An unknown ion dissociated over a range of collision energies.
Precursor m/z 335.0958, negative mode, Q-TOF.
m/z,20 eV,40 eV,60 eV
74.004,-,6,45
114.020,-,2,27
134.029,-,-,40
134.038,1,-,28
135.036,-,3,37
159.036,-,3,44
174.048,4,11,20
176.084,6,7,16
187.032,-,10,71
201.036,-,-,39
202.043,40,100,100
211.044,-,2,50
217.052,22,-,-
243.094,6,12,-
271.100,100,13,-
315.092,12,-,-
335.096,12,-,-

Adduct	[M-H]-
Fragments	315.092 C15H12FN4O3-; 271.100 C14H12FN4O-; 159.036 C9H4FN2-; 135.036 C7H4FN2-; 134.029 C7H3FN2-; 74.004 C5N-
Formula	C15H14F2N4O3
Smiles	O=C(O)c1cn[nH]c1C1CCCCN1C(=O)c1ncc(F)cc1F
